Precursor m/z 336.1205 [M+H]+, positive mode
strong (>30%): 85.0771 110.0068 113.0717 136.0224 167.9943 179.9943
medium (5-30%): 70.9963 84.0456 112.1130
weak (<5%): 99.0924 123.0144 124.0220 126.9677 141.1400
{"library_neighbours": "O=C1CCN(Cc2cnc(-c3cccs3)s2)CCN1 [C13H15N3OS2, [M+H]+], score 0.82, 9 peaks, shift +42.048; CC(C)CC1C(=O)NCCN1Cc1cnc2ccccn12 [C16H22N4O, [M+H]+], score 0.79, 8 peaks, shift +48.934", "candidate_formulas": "C16H21N3OS2 (+1.8 ppm), C10H19Cl2N9 (-2.5 ppm), C13H19F2N3O3S (+5.1 ppm), C12H21N3O6S (-5.6 ppm), C16H15F6N (+7.0 ppm); 66 CHNOPSFCl formulas within 10 ppm", "formula": "C16H21N3OS2", "fragments": "179.9943 C8H6NS2+, 167.9943 C7H6NS2+, 113.0717 C5H9N2O+, 110.0068 C5H4NS+, 85.0771 C4H9N2+", "name": "3-(2-methylpropyl)-4-{[2-(thiophen-2-yl)-1,3-thiazol-5-yl]methyl}piperazin-2-one", "smiles": "s1c(CN2CCNC(=O)C2CC(C)C)cnc1-c1cccs1", "instrument": "Bruker timsTOF Pro 2", "collision_energy": "60 eV", "ccs": "182.6"}
